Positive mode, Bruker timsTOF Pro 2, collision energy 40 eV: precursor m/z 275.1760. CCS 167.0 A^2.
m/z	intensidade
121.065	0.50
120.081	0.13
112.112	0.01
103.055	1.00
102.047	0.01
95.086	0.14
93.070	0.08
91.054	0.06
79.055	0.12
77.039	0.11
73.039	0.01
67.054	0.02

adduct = [M+H]+
candidate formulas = C9H22N8S (-0.3 ppm), C16H22N2O2 (+2.2 ppm), C11H23ClN6 (+5.3 ppm); 8 CHNOPSFCl formulas within 10 ppm
formula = C16H22N2O2
precursor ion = C16H23N2O2+
rdbe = 7
smiles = O=C(NCCC1=CCCC1)NC(CO)c1ccccc1
